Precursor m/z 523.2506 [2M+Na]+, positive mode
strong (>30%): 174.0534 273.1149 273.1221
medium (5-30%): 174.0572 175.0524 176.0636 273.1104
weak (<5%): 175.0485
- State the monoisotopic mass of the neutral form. 250.1317
- Proposed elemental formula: C13H18N2O3
- Major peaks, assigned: 273.1221 C13H18N2NaO3+; 175.0485 C7H8N2NaO2+
- Annotated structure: CCc1ccnc(C(=O)NC(C(=O)O)C(C)C)c1
- Proper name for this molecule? (2R)-2-[(4-ethylpyridin-2-yl)formamido]-3-methylbutanoic acid
- MS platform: Bruker timsTOF Pro 2
- Which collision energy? 40 eV
